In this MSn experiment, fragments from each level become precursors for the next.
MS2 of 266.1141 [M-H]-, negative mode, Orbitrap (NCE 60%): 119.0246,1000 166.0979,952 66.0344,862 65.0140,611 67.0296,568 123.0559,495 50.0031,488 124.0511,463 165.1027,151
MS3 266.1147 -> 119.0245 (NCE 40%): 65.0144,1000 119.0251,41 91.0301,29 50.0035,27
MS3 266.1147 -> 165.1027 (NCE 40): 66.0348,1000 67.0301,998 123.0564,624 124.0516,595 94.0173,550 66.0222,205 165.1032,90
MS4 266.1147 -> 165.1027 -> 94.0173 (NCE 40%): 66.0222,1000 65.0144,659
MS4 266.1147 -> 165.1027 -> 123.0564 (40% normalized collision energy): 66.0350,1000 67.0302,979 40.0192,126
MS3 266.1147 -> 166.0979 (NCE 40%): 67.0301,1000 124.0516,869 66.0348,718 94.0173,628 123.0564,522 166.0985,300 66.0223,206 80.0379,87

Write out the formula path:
C12H16N3O4- -(C6H13NO3)-> C6H3N2O-
C12H16N3O4- -(C4H4O3)-> C8H12N3O-
1. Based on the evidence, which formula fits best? C12H17N3O4
2. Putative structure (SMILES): CCCN(CC(=O)O)C(=O)c1cnc2n1CCOC2
